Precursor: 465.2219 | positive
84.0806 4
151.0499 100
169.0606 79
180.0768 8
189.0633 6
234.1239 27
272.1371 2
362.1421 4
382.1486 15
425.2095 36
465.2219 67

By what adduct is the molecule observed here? [M+H]+. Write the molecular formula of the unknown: C22H27F3N6O2. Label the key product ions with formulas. 425.2095 C22H26FN6O2+, 234.1239 C12H16N3O2+, 189.0633 C8H8F3N2+, 180.0768 C8H10N3O2+, 151.0499 C7H7N2O2+. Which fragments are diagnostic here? 84.0806 = tetrahydropyridinium (piperidine type). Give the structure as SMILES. O=C(c1cc2n(n1)CCCO2)N1CCC(N2CCN(c3ccc(C(F)(F)F)cn3)CC2)CC1. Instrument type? Orbitrap ID-X. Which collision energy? stepped or merged NCE 20/30/60.
